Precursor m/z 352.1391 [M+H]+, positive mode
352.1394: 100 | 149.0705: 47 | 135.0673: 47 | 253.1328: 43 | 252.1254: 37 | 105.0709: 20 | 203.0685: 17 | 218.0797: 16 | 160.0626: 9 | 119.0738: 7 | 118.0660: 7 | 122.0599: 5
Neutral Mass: 351.1307
Formula: C16H16F3N5O
Rdbe: 10
Name: 2-methyl-N-({3-[(2,2,2-trifluoroethoxy)methyl]phenyl}methyl)-[1,2,4]triazolo[1,5-b]pyridazin-6-amine
Smiles: Cc1nc2ccc(NCc3cccc(COCC(F)(F)F)c3)nn2n1
Instrument: Bruker timsTOF Pro 2
Collision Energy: 40 eV
Ccs: 174.3
